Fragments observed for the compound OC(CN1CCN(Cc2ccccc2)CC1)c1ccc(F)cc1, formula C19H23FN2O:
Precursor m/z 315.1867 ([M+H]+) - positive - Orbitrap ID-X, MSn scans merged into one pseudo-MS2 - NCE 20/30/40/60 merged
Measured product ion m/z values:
          mz            I
     91.0541         1.00
    164.0870         0.70
    103.0541         0.69
    123.0603         0.55
     65.0385         0.51
    297.1763         0.43
    162.0713         0.39
    178.1026         0.39
     51.0229         0.37
     77.0385         0.34
    206.1214         0.31
    315.1871         0.29
